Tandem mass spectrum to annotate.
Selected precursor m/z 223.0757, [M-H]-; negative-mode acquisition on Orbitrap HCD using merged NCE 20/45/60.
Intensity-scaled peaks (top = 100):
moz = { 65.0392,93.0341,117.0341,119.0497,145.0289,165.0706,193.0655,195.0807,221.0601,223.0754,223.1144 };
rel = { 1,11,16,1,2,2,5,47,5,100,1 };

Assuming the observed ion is [M-H]-, M is 223.0757 + 1.0073 = 224.0830 Da.
Candidate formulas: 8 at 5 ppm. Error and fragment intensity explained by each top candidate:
C5H10F2N6O2 -1.6 ppm, 92%
C15H12O2 -3.4 ppm, 100%
C8H9FN6O +3.5 ppm, 33%
C6H14FN4O2P -3.9 ppm, 100%
C7H14ClFN4O -4.6 ppm, 86%
Result: C15H12O2 (-3.4 ppm, RDBE 10). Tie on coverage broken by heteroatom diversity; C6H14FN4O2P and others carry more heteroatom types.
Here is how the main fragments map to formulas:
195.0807 C14H11O-, loss of carbon monoxide (CO)
117.0341 C8H5O-, loss of C7H6O
93.0341 C6H5O-, loss of C9H6O
Matched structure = 2-Hydroxychalcone, C15H12O2, c1cccc(C(=O)C=Cc2ccccc2O)c1
